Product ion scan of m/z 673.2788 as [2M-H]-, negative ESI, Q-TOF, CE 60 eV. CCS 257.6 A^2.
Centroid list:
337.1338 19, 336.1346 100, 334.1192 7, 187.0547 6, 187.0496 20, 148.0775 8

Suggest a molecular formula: C19H19N3O3. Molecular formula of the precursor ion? C38H37N6O6-. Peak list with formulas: 336.1346 C19H18N3O3-, 187.0496 C10H7N2O2-, 148.0775 C9H10NO-. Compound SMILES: CN(C)C(=O)c1cccc(C(=O)Nc2ccc3c(c2)NC(=O)CC3)c1. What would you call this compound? N1,N1-dimethyl-N3-(2-oxo-1,2,3,4-tetrahydroquinolin-7-yl)benzene-1,3-dicarboxamide.
